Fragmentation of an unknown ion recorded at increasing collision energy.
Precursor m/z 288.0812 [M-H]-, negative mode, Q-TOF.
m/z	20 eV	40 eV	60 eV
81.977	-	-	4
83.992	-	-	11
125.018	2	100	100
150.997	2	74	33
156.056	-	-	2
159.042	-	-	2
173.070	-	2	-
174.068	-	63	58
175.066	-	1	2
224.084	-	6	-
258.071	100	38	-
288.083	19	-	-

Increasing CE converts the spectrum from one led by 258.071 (C13H12N3OS-) to one led by 125.018 (C5H5N2S-).
FORMULA	C14H15N3O2S
SMILES	CCc1cnccc1C(=O)Nc1nc2c(s1)COCC2
NAME	3-ethyl-N-{4H,6H,7H-pyrano[4,3-d][1,3]thiazol-2-yl}pyridine-4-carboxamide
